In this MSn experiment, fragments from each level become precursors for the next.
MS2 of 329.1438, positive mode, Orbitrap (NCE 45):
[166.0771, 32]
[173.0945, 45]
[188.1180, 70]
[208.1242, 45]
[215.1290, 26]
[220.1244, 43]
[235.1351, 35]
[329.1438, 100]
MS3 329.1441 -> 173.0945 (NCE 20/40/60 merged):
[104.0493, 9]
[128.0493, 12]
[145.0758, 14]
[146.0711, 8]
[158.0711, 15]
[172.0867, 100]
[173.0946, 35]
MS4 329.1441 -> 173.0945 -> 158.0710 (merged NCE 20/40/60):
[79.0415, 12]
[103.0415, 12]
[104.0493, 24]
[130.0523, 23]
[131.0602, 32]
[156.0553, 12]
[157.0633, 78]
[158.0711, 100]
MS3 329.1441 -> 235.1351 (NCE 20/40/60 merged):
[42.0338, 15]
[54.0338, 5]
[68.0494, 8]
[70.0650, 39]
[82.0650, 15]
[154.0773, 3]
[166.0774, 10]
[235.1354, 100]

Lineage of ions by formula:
C14H22FN4O2S+ -(C4H11FNO2S)-> C10H11N3+ -(CH3)-> C9H8N3+
C14H22FN4O2S+ -(C2H6O2S)-> C12H16FN4+
adduct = [M+H]+
formula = C14H21FN4O2S
smiles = CN(C1CCN(c2ncnc(C3CC3)c2F)CC1)S(C)(=O)=O
